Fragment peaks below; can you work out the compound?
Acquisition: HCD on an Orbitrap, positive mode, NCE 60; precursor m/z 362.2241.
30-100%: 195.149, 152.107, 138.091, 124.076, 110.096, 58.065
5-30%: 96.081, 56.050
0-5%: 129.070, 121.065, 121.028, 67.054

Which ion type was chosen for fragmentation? [M+H]+
Identify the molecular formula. C20H28FN3O2
Top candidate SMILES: CC(C(=O)N(C)Cc1cccc(F)c1)N1CCC(N2CCCC2=O)CC1
